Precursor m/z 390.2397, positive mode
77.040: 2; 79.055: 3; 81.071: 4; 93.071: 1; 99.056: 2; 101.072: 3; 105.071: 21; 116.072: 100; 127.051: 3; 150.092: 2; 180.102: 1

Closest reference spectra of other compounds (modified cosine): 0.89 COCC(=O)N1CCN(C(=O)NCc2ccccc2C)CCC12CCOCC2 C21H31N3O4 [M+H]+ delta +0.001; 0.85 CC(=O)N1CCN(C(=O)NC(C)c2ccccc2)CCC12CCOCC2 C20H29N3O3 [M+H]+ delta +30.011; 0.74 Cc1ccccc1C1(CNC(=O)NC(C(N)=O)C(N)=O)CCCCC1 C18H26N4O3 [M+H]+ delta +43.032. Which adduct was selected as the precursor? [M+H]+. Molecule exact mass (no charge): 389.2315. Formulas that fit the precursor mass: C21H31N3O4 (+2.5 ppm), C15H33F2N3O6 (-3.4 ppm), C19H28FN7O (-3.9 ppm); 42 CHNOPSFCl formulas within 10 ppm. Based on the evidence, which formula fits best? C21H31N3O4. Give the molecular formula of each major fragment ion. 116.072 C5H10NO2+, 105.071 C8H9+, 81.071 C6H9+. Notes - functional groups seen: amide, methoxy, urea, benzene ring. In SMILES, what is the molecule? COCC(=O)N1CCN(C(=O)NCc2cccc(C)c2)CCC12CCOCC2. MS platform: Bruker timsTOF Pro 2. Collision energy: 60 eV. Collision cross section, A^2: 187.5.
